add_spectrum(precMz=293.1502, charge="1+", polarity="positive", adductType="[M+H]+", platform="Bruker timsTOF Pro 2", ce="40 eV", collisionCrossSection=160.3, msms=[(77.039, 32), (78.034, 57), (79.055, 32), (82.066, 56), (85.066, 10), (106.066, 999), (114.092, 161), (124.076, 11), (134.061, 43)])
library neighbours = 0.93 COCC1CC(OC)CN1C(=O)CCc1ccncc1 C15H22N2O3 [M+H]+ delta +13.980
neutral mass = 292.1423
formula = C15H20N2O4
groups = carboxylic acid; amide; methoxy; pyridine; pyrrolidine
smiles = CCc1cccnc1C(=O)N1CCCC1(COC)C(=O)O
